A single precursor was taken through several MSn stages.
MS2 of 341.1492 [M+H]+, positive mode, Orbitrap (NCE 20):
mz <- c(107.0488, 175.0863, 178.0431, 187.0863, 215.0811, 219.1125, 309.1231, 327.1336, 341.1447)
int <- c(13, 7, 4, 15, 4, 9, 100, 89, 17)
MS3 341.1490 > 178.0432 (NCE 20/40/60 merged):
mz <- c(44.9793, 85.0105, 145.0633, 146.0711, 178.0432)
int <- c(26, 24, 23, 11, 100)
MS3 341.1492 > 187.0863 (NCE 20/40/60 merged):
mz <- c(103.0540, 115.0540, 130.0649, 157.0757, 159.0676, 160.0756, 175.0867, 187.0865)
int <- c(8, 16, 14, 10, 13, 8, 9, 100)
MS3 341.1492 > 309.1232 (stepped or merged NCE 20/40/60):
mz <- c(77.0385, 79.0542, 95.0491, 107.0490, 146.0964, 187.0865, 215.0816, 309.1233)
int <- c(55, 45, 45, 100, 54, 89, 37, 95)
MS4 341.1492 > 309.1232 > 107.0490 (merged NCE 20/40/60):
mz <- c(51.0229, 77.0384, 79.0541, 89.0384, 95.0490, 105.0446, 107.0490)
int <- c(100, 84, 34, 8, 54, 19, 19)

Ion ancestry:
C19H21N2O4+ -(C8H10O3)-> C11H11N2O+
C19H21N2O4+ -(CH4O)-> C18H17N2O3+ -(C11H10N2O2)-> C7H7O+
formula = C19H20N2O4
smiles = COC(=O)N1CCc2ccc(NC(=O)COc3ccccc3)cc2C1
